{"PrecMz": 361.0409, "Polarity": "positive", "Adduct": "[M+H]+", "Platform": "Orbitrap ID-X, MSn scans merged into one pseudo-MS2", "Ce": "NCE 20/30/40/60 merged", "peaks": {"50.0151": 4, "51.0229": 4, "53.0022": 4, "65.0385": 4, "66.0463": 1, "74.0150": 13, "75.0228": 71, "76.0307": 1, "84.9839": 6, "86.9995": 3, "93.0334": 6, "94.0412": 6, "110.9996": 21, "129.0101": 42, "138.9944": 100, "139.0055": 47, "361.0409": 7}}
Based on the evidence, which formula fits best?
C17H13ClN2O3S
Output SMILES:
CSc1nc2cc3c(cc2n1C(=O)c1cccc(Cl)c1)OCCO3
